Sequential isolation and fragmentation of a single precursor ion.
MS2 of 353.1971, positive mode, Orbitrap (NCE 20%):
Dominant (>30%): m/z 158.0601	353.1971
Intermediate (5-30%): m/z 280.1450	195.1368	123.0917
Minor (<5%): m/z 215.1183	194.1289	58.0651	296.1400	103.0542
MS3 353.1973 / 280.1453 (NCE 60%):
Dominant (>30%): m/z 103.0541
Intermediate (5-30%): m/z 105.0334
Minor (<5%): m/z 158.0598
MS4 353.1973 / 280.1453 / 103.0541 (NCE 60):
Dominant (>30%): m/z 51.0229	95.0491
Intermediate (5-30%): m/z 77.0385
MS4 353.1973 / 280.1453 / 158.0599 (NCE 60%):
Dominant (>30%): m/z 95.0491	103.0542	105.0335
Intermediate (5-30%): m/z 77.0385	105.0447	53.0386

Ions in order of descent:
C20H25N4O2+, minus C3H7NO gives C17H18N3O+, minus C7H10N2 gives C10H8NO+
- What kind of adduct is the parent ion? [M+H]+
- Which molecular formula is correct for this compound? C20H24N4O2
- Which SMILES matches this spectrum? n1cc(-c2ccccc2)oc1Cn1nc(C)c(C2COCCN2C)c1C
- Any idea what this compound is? 3-{3,5-dimethyl-1-[(5-phenyl-1,3-oxazol-2-yl)methyl]-1H-pyrazol-4-yl}-4-methylmorpholine
